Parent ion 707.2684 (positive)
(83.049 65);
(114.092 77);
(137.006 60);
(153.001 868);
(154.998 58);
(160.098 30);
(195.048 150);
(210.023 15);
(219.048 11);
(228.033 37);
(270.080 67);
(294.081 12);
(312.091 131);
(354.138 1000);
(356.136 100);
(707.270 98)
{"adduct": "[2M+H]+", "formula": "C17H23NO5S", "precursor_ion": "C34H47N2O10S2+", "fragments": "354.138 C17H24NO5S+, 195.048 C10H11O2S+, 153.001 C7H5O2S+", "smiles": "c1cc(S(=O)C(C)C)ccc1C(=O)N(CC(=O)O)C1CCOCC1", "instrument": "Bruker timsTOF Pro 2", "collision_energy": "stepped 20/40/60 eV", "ccs": "259.4"}
